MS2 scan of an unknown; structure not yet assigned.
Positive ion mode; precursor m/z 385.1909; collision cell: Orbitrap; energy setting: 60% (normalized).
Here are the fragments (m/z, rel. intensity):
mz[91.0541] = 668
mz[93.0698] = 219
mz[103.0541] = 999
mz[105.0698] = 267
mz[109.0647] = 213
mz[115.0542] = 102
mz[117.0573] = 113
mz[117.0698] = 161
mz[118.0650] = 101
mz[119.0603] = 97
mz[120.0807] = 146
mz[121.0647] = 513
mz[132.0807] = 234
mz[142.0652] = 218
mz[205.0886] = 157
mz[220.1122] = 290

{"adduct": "[M+H]+", "neutral_mass": "384.1838", "precursor_ion": "C25H25N2O2+", "fragments": "121.0647 C8H9O+, 103.0541 C8H7+, 91.0541 C7H7+", "diagnostic_ions": "91.0541 = benzyl/tropylium", "formula": "C25H24N2O2", "rdbe": "15", "groups": "amide; benzene ring; indole", "smiles": "c1cccc2[nH]cc(C(CNC(=O)COc3ccccc3C)c3ccccc3)c12"}
